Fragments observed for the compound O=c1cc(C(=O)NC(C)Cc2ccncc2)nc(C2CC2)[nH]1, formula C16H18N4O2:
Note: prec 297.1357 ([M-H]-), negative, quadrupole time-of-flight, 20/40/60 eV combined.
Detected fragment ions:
m/z,intensità
297.1359,1.00
178.0619,0.55
135.0565,0.38
92.0499,0.12
204.0773,0.09
